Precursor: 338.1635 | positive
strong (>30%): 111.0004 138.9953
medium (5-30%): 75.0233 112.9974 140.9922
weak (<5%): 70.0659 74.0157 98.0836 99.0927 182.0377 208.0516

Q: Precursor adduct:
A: [M+H]+
Q: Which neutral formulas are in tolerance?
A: C17H24ClN3O2 (+1.5 ppm), C15H29ClNO3P (-3.4 ppm), C14H24FNO7 (+7.5 ppm); 38 CHNOPSFCl formulas within 10 ppm
Q: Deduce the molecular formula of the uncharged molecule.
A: C17H24ClN3O2
Q: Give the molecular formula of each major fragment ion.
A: 138.9953 C7H4ClO+; 111.0004 C6H4Cl+; 75.0233 C6H3+
Q: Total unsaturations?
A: 7
Q: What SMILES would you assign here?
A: CCC(C)NC(=O)CN1CCN(C(=O)c2cccc(Cl)c2)CC1
Q: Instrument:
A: Bruker timsTOF Pro 2
Q: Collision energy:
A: 60 eV
Q: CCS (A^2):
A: 191.9
